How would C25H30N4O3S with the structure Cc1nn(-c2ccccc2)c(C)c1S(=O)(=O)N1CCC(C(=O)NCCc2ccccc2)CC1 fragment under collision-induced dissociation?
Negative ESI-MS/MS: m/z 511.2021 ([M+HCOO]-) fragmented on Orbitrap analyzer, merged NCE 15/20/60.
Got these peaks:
44.9977 100
250.0645 16
171.0917 8
465.1979 8
511.2024 7
